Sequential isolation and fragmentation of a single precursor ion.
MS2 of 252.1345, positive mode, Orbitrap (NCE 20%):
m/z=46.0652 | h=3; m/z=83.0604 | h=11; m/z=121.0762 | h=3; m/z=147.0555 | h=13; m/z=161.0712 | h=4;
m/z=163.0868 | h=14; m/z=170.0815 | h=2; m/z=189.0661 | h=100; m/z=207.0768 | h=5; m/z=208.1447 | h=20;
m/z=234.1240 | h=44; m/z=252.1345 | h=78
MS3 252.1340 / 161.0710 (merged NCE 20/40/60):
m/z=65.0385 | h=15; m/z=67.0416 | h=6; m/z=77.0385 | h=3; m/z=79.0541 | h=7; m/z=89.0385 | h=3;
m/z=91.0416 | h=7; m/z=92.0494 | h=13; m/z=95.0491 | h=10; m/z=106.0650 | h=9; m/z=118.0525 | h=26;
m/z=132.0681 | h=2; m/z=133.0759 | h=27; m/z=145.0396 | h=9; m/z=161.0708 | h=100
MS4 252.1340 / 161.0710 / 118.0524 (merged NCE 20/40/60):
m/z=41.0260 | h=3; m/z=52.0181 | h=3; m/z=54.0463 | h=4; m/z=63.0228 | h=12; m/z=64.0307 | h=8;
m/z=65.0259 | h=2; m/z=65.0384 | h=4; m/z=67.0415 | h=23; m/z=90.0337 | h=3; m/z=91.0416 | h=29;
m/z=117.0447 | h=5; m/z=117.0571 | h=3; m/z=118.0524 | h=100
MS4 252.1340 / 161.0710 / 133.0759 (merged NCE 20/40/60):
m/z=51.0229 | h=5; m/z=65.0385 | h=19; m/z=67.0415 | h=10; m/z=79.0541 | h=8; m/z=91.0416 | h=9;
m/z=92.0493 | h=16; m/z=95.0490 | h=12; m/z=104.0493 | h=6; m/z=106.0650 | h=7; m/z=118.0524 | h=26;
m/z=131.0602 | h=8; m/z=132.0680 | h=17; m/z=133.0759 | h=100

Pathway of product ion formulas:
C12H18N3O3+, minus C3H9NO2 gives C9H9N2O+, minus C2H3O gives C7H6N2+
C12H18N3O3+, minus C3H9NO2 gives C9H9N2O+, minus CO gives C8H9N2+
1. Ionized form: [M+H]+
2. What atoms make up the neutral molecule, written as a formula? C12H17N3O3
3. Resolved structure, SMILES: CCN1C(=O)CCC(C(=O)O)C1c1ccnn1C
